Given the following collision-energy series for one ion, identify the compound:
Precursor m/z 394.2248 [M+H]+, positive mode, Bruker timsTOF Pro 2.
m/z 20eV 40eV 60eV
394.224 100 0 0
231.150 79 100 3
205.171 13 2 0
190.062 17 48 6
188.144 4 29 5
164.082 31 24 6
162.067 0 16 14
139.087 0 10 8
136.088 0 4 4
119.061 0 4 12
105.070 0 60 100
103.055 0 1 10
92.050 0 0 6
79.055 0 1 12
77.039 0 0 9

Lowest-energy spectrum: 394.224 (C22H28N5O2+) on top. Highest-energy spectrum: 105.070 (C8H9+) on top.
FRAGMENTS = 231.150 C14H19N2O+, 205.171 C13H21N2+, 190.062 C9H8N3O2+, 188.144 C13H18N+, 164.082 C8H10N3O+, 162.067 C8H8N3O+, 139.087 C7H11N2O+, 119.061 C7H7N2+
FORMULA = C22H27N5O2
SMILES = c1ccoc1-c1cc(NC(=O)NC2CCN(CCc3ccccc3)CC2)n(C)n1
